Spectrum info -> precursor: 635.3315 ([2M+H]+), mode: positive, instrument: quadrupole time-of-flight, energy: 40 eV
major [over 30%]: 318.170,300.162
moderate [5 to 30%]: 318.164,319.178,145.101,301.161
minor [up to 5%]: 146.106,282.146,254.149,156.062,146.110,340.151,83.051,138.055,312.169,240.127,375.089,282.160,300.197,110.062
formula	C18H23NO4
smiles	C1C(NC(=O)C2=CC(O)C(O)C(O)C2)CC1(C)c1ccccc1
name	(3R,4S,5R)-3,4,5-trihydroxy-N-(3-methyl-3-phenylcyclobutyl)cyclohex-1-ene-1-carboxamide
